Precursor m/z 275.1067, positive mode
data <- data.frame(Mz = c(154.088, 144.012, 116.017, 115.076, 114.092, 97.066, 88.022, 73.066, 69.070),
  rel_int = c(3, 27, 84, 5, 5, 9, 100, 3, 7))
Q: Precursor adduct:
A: [M+H]+
Q: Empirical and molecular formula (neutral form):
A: C11H18N2O4S
Q: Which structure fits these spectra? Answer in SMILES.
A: CC(C)(CCC(=O)O)NC(=O)CN1CSCC1=O
Q: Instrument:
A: Bruker timsTOF Pro 2
Q: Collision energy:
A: 40 eV
Q: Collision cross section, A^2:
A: 161.1
